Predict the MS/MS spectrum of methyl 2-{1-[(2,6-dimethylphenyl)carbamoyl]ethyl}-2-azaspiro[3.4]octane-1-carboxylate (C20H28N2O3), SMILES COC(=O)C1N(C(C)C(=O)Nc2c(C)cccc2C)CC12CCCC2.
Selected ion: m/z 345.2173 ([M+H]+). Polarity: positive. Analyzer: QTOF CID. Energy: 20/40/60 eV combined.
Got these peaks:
large: [196.1338 [C11H18NO2+]]
medium: [93.0707 [C7H9+],95.0862 [C7H11+],110.0971 [C7H12N+],121.0653 [C8H9O+],136.1126 [C9H14N+],285.1968 [C18H25N2O+],345.2178 [C20H29N2O3+]]
small: [77.0394 [C6H5+],91.0550 [C7H7+],109.1002 [C8H13+],148.1126 [C10H14N+]]
CCS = 184.2
